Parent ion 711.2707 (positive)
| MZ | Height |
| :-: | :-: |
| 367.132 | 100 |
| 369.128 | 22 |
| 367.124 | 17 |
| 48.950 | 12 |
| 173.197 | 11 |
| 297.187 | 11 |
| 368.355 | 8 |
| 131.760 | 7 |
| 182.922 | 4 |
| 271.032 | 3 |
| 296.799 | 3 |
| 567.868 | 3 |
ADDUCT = [2M+Na]+
FORMULA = C18H21ClN4O
PRECURSOR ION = C36H42Cl2N8NaO2+
INSTRUMENT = Bruker timsTOF Pro 2
COLLISION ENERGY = 60 eV
CCS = 286.4
